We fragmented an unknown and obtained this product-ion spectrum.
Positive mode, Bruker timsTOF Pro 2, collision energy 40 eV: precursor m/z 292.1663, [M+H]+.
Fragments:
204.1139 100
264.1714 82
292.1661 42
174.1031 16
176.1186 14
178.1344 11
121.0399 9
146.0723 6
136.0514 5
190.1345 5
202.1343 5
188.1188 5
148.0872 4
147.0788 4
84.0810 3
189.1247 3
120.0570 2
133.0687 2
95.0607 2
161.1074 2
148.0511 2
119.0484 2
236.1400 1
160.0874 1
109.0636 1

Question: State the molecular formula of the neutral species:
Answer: C15H21N3O3
Question: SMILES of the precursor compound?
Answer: O=C(Nc1cnccc1N1CCCCC1)C1COCCO1
